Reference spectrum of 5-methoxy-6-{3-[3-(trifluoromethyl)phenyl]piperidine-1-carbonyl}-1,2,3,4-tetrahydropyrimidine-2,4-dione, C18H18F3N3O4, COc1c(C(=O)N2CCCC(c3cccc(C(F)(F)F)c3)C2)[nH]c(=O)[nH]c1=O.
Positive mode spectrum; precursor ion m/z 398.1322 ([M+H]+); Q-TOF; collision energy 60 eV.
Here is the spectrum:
0-5%:
185.0584 [C10H8F3+] 167.0672 [C10H9F2+] 85.0400 [C3H5N2O+]
5-30%:
169.0254 [C9H4F3+] 159.0423 [C8H6F3+] 112.0037
30-100%:
126.0070 98.0121
CCS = 182.1
